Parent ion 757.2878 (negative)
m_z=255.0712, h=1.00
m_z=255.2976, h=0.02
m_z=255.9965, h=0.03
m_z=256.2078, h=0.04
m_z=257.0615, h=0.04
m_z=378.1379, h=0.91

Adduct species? [2M-H]-
What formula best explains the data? C19H23ClFN3O2
Best-matching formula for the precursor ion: C38H45Cl2F2N6O4-
Which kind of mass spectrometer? Bruker timsTOF Pro 2
Collision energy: stepped 20/40/60 eV
